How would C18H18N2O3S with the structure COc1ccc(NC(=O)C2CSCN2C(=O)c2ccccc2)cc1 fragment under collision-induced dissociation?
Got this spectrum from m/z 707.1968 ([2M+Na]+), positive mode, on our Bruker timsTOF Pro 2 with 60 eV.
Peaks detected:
365.0931 (100, C18H18N2NaO3S+), 199.0166 (12), 210.0926 (7), 149.0712 (5, C8H9N2O+)
CCS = 262.8
